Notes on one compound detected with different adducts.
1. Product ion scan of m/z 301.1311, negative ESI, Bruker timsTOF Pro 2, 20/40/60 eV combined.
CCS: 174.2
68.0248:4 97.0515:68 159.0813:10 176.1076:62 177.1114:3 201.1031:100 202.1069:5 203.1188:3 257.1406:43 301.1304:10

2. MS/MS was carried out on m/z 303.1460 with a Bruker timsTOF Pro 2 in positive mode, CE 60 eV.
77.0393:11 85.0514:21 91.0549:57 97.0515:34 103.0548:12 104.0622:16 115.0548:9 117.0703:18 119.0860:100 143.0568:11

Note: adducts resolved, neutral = 302.1384 from 301.1311 as [M-H]-; 302.1387 from 303.1460 as [M+H]+.
Question: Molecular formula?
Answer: C15H18N4O3
Question: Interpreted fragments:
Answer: from the [M+H]+ precursor, 119.0860 C9H11+, 117.0703 C9H9+, 97.0515 C3H5N4+, 91.0549 C7H7+, 85.0514 C2H5N4+
Question: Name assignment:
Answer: 2-{3-[3-(2,4-dimethylphenyl)propanamido]-1H-1,2,4-triazol-1-yl}acetic acid
Question: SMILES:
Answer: Cc1ccc(CCC(=O)Nc2ncn(CC(=O)O)n2)c(C)c1
